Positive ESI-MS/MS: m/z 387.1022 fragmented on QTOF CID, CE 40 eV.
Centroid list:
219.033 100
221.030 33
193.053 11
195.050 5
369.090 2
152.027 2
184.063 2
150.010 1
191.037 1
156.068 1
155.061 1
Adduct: [M+H]+. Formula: C19H16ClFN4O2. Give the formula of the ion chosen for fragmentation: C19H17ClFN4O2+. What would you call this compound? 1-(2-chlorophenyl)-N-(5-acetamido-2-fluorophenyl)-5-methyl-1H-pyrazole-4-carboxamide. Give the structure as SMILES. CC(=O)Nc1ccc(F)c(NC(=O)c2cnn(-c3ccccc3Cl)c2C)c1.
